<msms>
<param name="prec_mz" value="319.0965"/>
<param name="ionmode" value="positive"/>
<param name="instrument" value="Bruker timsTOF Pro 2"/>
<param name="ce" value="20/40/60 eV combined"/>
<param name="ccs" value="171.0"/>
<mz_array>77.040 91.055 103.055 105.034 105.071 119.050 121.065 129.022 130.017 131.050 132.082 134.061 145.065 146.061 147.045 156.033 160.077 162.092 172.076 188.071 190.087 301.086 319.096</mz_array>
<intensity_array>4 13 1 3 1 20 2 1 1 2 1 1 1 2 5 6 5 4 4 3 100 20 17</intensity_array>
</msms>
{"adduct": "[M+H]+", "formula": "C15H15ClN4O2", "smiles": "O=C1COc2ccccc2CN1CCNc1ncc(Cl)cn1"}
